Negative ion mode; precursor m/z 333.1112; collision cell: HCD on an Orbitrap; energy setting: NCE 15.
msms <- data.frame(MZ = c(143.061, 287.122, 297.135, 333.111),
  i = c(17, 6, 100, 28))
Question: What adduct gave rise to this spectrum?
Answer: [M+Cl]-
Question: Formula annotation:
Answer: C16H18N4O2
Question: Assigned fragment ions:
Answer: 297.135 C16H17N4O2-; 143.061 C9H7N2-
Question: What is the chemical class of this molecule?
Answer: Organic acids and derivatives > Carboxylic acids and derivatives > Amino acids, peptides, and analogues
Question: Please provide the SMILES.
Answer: c1(NC(=O)NCC(=O)N2CCCC2)ccc2cnccc2c1
